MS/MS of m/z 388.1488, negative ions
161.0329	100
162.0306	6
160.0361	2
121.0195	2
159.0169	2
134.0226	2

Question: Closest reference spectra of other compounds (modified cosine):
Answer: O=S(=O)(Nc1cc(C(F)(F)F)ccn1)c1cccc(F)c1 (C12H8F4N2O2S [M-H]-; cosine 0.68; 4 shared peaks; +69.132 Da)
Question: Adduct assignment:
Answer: [M+HCOO]-
Question: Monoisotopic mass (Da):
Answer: 343.1508
Question: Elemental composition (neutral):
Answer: C16H20F3N3O2
Question: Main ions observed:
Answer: 161.0329 C6H4F3N2-
Question: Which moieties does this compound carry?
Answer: amide; pyridine; piperidine; trifluoromethyl
Question: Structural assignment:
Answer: NC(=O)C1CCOC1C1CCN(c2ccnc(C(F)(F)F)c2)CC1
Question: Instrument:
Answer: Bruker timsTOF Pro 2
Question: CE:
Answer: 60 eV
Question: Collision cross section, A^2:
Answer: 202.5
